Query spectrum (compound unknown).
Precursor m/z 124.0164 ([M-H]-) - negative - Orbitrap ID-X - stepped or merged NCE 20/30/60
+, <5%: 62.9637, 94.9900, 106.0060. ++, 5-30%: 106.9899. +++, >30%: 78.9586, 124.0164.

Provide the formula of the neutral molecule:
C2H8NO3P
Substructures:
primary amine
Substance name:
(2-Aminoethyl)phosphonic acid
Structure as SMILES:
NCCP(=O)(O)O
Known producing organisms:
Homo sapiens, Euphausia superba
